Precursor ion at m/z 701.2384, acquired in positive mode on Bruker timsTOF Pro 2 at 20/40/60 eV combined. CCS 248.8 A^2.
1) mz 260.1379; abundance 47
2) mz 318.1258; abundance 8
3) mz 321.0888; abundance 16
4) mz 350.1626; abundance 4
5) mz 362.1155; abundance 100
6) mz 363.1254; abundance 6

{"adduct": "[2M+Na]+", "formula": "C15H21N3O4S", "precursor_ion": "C30H42N6NaO8S2+"}
